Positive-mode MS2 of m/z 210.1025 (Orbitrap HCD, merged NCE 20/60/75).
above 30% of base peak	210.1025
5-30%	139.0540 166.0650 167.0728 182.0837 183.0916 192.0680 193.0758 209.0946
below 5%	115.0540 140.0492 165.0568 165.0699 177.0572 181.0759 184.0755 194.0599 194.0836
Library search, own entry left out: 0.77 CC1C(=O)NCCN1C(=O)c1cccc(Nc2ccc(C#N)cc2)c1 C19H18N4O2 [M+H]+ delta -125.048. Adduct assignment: [M+H]+. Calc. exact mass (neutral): 209.0953. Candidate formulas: C13H11N3 (-0.4 ppm), C5H15N5O2S (+2.8 ppm). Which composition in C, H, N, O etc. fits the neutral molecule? C13H11N3. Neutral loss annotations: H3N (ammonia) to 193.0758. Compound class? Quinolines and derivatives / Benzoquinolines. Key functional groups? aniline nitrogen; benzene ring; pyridine. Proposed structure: Nc1ccc2cc3ccc(N)cc3nc2c1. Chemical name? Proflavine.
